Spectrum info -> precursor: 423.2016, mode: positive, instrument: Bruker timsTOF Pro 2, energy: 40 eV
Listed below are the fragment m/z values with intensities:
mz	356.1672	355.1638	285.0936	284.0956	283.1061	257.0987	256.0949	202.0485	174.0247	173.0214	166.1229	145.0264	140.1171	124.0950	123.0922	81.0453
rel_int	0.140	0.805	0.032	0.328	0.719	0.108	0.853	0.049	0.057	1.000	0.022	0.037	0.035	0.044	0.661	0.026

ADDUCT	[M+H]+
FORMULA	C21H25F3N4O2
NAME	N-[2-methyl-3-(1H-pyrazol-1-yl)propyl]-1-[4-(trifluoromethyl)benzoyl]piperidine-4-carboxamide
SMILES	CC(CNC(=O)C1CCN(C(=O)c2ccc(C(F)(F)F)cc2)CC1)Cn1cccn1
